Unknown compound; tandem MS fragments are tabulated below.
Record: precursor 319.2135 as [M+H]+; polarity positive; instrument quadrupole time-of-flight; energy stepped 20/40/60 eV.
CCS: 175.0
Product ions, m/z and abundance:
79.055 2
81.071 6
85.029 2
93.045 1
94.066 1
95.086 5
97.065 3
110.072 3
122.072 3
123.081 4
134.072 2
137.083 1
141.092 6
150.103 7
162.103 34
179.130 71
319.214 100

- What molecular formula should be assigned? C17H26N4O2
- Which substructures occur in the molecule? amide
- Predicted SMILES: C1CC1c1nnc(CNC(=O)CCC2CCCCO2)n1C1CC1
